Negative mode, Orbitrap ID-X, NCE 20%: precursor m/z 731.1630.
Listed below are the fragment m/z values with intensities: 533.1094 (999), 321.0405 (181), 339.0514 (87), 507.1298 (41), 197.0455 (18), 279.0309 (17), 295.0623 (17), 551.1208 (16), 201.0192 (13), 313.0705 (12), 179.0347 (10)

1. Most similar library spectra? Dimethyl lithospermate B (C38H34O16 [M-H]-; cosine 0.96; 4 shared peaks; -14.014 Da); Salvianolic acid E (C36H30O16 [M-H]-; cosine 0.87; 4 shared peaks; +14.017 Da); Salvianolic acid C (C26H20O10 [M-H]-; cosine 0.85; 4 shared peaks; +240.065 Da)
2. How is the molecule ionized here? [M-H]-
3. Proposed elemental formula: C37H32O16
4. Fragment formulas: 533.1094 C28H21O11-, 507.1298 C27H23O10-, 339.0514 C18H11O7-, 321.0405 C18H9O6-
5. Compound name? 9''-Methyl salvianolate B
6. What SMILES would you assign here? COC(=O)C(Cc1ccc(O)c(O)c1)OC(=O)C1c2c(C=CC(=O)OC(Cc3ccc(O)c(O)c3)C(=O)O)ccc(O)c2OC1c1ccc(O)c(O)c1
